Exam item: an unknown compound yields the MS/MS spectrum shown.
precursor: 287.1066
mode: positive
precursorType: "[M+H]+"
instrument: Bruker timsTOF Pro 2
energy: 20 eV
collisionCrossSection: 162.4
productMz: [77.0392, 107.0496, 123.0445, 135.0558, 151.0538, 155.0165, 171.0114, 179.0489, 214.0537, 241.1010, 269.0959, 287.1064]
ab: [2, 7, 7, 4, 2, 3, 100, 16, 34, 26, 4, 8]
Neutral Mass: 286.0987
Diagnostic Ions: 77.0392 = phenyl
Formula: C12H18N2O4S
Rdbe: 5
Smiles: COc1ccc(S(=O)(=O)NC(C)C(=O)N(C)C)cc1
